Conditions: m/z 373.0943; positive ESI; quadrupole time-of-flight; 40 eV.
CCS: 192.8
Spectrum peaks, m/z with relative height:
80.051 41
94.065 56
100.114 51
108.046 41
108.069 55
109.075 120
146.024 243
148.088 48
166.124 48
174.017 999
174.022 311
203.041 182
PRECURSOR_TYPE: [M+H]+
Formula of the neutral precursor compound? C15H15F3N4O2S
Which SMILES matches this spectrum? Cn1cc(C2CS(=O)CCN2C(=O)c2ccc(C(F)(F)F)nc2)cn1
